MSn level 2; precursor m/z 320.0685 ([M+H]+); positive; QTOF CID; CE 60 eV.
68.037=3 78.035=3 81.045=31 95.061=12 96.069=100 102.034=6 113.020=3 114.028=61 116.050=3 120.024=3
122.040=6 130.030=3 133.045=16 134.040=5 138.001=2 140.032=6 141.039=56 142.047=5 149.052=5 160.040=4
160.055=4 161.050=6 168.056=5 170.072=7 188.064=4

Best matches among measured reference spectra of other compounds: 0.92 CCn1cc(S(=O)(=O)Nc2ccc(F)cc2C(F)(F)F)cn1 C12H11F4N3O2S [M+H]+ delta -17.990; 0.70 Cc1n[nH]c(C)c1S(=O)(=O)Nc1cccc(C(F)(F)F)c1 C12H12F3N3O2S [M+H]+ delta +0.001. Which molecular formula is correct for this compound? C12H12F3N3O2S. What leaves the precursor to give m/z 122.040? C5H8F2N2O2S. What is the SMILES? CCn1cc(S(=O)(=O)Nc2ccccc2C(F)(F)F)cn1.
